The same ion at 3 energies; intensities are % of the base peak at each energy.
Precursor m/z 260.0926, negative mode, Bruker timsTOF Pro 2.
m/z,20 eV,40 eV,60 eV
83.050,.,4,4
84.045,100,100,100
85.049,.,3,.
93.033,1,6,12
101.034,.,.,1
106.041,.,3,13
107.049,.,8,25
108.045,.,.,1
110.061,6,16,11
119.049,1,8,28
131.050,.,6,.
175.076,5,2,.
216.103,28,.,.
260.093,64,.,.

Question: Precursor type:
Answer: [M-H]-
Question: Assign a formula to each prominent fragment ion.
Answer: 216.103 C13H14NO2-, 119.049 C8H7O-, 110.061 C6H8NO-, 107.049 C7H7O-, 106.041 C7H6O-, 93.033 C6H5O-, 84.045 C4H6NO-
Question: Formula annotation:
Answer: C14H15NO4
Question: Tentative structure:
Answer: O=C(O)C1(C(=O)NC2COc3ccccc3C2)CC1
Question: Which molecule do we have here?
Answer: 1-[(3,4-dihydro-2H-1-benzopyran-3-yl)carbamoyl]cyclopropane-1-carboxylic acid
